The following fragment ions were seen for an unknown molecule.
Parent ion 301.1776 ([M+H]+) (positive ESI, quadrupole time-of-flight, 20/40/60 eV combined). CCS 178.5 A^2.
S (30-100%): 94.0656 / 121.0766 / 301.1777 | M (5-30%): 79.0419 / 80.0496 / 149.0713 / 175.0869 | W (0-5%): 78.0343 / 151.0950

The [M+H]+ assignment implies a neutral mass of 301.1776 - 1.0073 = 300.1703 Da.
22 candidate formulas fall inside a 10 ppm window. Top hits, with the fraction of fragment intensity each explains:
C15H20N6O +1.5 ppm, 96%
C12H21FN6O2 -2.3 ppm, 96%
C13H25N4O2P -4.0 ppm, 92%
C12H24N6OS -9.7 ppm, 92%
Parsimony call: C15H20N6O (+1.5 ppm, RDBE 9) beats C12H21FN6O2, which covers the fragments equally but needs more heteroatom kinds.
With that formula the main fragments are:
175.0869 C10H11N2O+, loss of C5H10N4
149.0713 C8H9N2O+, loss of C7H12N4
121.0766 C7H9N2+, loss of C8H12N4O
80.0496 C5H6N+, loss of C10H15N5O
79.0419 C5H5N+, loss of C10H16N5O
Interpreted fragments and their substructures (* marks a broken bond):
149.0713 *C(=O)c1ccnc(N(C)C)c1
121.0766 *c1ccnc(N(C)C)c1
80.0496 *c1ccnc(*)c1
79.0419 *c1ccnc(*)c1
Taken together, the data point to CCc1nnc2n1CCN(C(=O)c1ccnc(N(C)C)c1)C2 (C15H20N6O).
